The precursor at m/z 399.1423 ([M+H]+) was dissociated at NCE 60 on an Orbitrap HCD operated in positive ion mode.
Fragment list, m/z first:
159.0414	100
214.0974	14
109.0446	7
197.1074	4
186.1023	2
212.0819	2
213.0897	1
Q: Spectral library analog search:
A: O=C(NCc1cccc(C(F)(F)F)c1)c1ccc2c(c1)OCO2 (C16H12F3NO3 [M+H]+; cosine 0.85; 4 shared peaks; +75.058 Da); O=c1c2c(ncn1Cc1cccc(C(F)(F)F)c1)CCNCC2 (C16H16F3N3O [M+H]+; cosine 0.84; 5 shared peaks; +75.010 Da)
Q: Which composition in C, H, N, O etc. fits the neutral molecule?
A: C21H17F3N4O
Q: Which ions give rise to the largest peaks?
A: 159.0414 C8H6F3+; 109.0446 C7H6F+
Q: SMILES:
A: Cc1ccc(-n2ncc3c(=O)n(Cc4cccc(C(F)(F)F)c4)cnc32)c(C)c1
